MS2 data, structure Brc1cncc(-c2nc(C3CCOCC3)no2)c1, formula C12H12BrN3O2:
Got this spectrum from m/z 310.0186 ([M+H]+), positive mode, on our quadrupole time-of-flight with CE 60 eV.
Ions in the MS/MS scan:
m/z 156.952 <100> 155.945 <93> 182.957 <24> 104.038 <19> 78.035 <19> 180.941 <15> 157.961 <7> 118.040 <6> 122.049 <5> 200.965 <4> 92.034 <4> 170.956 <3> 141.059 <3> 142.055 <3>.
